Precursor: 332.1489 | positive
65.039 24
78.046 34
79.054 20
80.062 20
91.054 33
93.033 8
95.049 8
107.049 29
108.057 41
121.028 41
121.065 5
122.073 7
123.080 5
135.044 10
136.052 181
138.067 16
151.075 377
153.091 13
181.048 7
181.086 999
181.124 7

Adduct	[M+H]+
Candidate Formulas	C18H21NO5 (-1.1 ppm), C9H23F2N7S2 (-2.5 ppm), C19H25NS2 (-3.7 ppm), C8H23Cl2N9O (+4.1 ppm); 22 CHNOPSFCl formulas within 5 ppm
Formula	C18H21NO5
Fragments	181.086 C10H13O3+; 151.075 C9H11O2+; 136.052 C8H8O2+; 121.028 C7H5O2+; 108.057 C7H8O+; 91.054 C7H7+; 78.046 C6H6+
Rdbe	9
Smiles	COc1cc(OC)c(OC)cc1CNCc1ccc2c(c1)OCO2
Instrument	Orbitrap ID-X
Collision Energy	NCE 15/20/60 merged
